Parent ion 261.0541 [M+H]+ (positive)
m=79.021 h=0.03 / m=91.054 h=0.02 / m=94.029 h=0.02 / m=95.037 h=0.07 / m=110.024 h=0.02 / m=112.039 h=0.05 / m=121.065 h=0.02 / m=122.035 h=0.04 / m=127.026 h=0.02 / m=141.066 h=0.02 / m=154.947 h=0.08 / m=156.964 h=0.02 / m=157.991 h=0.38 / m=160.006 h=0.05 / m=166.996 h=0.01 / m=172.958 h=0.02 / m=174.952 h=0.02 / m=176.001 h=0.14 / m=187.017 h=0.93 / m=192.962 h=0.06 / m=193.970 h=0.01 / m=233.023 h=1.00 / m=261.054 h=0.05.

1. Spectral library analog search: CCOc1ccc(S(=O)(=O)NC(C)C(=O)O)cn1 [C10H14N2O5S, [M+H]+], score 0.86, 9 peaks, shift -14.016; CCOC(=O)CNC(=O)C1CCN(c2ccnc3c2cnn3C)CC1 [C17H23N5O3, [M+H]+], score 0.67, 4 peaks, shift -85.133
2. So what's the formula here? C9H12N2O5S
3. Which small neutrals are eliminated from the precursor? C2H4 (ethylene) to 233.023
4. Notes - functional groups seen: carboxylic acid; sulfonamide; pyridine
5. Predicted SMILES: CCOc1ccc(S(=O)(=O)NCC(=O)O)cn1
6. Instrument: Orbitrap ID-X
7. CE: 30% (normalized)
